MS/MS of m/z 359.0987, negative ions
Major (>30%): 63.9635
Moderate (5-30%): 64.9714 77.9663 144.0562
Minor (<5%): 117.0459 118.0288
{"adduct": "[M-H]-", "formula": "C17H17FN4O2S", "rdbe": "11", "smiles": "CC(NS(=O)(=O)Cc1ccc(F)cc1)c1ccc(-n2cncn2)cc1", "name": "1-(4-fluorophenyl)-N-{1-[4-(1H-1,2,4-triazol-1-yl)phenyl]ethyl}methanesulfonamide", "instrument": "Bruker timsTOF Pro 2", "collision_energy": "60 eV", "ccs": "183.1"}
